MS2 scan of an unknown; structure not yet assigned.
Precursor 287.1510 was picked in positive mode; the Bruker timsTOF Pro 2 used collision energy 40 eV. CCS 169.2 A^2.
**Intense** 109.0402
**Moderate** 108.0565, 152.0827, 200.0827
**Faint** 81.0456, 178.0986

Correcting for [M+H]+, the parent compound comes out at 287.1510 - 1.0073 = 286.1437 Da.
10 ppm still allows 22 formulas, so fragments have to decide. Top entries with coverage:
C8H18N10S +0.2 ppm, 100%
C15H18N4O2 +2.6 ppm, 100%
C10H19ClN8 +5.6 ppm, 100%
Although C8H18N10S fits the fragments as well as C15H18N4O2 does, the formula is C15H18N4O2 (+2.6 ppm, RDBE 9).
Product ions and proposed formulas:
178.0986 C9H12N3O+, loss of C6H7NO
152.0827 C7H10N3O+, loss of C8H9NO
109.0402 C5H5N2O+, loss of C10H14N2O
108.0565 C5H6N3+, loss of C10H13NO2
81.0456 C4H5N2+, loss of C11H14N2O2
Fragments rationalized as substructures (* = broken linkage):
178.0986 *CCN(CC*)C(=O)c1cn(C)cn1
109.0402 *C(=O)c1cn(C)cn1
81.0456 *c1cn(C)cn1
So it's Cn1cnc(C(=O)N2CCN(c3ccccc3O)CC2)c1, which fits C15H18N4O2.
